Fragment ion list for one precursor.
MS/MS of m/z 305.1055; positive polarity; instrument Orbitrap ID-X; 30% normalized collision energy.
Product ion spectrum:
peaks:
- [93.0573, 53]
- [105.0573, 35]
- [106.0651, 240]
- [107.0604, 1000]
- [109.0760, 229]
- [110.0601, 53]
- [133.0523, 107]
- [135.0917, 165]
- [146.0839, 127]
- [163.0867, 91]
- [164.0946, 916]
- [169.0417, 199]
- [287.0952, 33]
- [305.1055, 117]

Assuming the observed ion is [M+H]+, M is 305.1055 - 1.0073 = 304.0982 Da.
Elemental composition C16H17ClN2O2 (+1.2 ppm, RDBE 9), picked from 25 formulas within 5 ppm.
Consistent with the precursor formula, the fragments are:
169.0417 C9H10ClO+, loss of C7H8N2O
164.0946 C9H12N2O+, loss of C7H6ClO
135.0917 C8H11N2+, loss of C8H7ClO2
109.0760 C6H9N2+, loss of C10H9ClO2
107.0604 C6H7N2+, loss of C10H11ClO2
Product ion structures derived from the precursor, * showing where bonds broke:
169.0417 *C(C)Oc1ccc(Cl)cc1C
164.0946 *C(C)C(=O)NCc1ccccn1
109.0760 *NCc1ccccn1
107.0604 *NCc1ccccn1
All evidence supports C16H17ClN2O2 with the connectivity Cc1cc(Cl)ccc1OC(C)C(=O)NCc1ccccn1.
